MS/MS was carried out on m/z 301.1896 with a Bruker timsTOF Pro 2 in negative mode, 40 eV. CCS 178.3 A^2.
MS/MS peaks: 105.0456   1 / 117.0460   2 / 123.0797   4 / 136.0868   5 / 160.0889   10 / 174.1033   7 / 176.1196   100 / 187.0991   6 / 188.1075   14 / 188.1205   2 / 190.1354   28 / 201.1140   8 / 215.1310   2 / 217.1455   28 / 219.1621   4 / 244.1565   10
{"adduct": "[M-H]-", "neutral_mass": "302.1967", "formula": "C14H22N8", "smiles": "CC(C)c1n[nH]c(C2CN(c3nnnn3C)CC2C2CC2)n1"}
